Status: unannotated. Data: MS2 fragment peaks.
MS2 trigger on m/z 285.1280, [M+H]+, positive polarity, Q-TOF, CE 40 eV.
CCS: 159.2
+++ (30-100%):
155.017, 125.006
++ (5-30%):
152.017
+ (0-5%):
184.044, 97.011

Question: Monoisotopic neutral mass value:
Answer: 284.1195
Question: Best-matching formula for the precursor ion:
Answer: C13H21N2O3S+
Question: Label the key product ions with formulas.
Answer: 155.017 C7H7O2S+, 152.017 C7H6NOS+, 125.006 C6H5OS+, 97.011 C5H5S+
Question: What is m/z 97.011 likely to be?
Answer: C5H5S+
Question: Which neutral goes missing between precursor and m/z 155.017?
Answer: C6H14N2O
Question: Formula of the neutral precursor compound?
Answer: C13H20N2O3S
Question: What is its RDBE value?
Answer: 5
Question: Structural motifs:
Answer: ester, amide, methoxy, tertiary amine, thiophene
Question: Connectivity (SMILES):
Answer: COC(=O)c1sccc1CN(CC(N)=O)C(C)(C)C
